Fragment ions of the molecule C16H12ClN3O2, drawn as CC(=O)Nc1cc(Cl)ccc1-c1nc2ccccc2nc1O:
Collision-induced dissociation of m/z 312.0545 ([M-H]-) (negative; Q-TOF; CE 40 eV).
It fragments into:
**Dominant, >30%** 252.033 [C14H7ClN3-]
**Intermediate, 5-30%** 242.047 [C13H9ClN3-] 270.044 [C14H9ClN3O-]
**Minor, <5%** 117.046 [C7H5N2-] 253.030
